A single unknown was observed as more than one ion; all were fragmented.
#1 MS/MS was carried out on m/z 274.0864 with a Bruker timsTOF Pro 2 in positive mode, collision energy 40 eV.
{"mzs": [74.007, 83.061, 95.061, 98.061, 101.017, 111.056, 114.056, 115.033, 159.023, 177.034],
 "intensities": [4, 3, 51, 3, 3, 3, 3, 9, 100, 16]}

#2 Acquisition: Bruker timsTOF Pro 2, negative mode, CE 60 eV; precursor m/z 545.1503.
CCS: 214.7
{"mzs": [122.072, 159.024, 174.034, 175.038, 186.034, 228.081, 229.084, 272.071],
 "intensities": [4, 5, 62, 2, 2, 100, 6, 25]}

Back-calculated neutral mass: 273.0791 from 274.0864 as [M+H]+, 273.0788 from 545.1503 as [2M-H]-.
FORMULA	C10H15N3O4S
FRAGMENTS	from the [M+H]+ precursor, 159.023 C5H7N2O2S+, 115.033 C4H7N2S+, 101.017 C3H5N2S+, 95.061 C5H7N2+, 74.007 C2H4NS+
SMILES	Cc1nc(S(=O)(=O)N2CCC(C(=O)O)C2)cn1C
NAME	1-[(1,2-dimethyl-1H-imidazol-4-yl)sulfonyl]pyrrolidine-3-carboxylic acid
